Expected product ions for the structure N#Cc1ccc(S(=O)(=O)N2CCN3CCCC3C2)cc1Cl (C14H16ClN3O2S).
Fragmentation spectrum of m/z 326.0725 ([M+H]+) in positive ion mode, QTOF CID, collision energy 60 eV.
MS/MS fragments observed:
big peaks (above 30% of base peak): 84.0818 | mid-size peaks (5-30%): 81.0581 82.0663 96.0817 154.9905 | small peaks (below 5%): 80.0505 97.0894 125.1083 126.9956
Ion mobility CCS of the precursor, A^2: 177.2
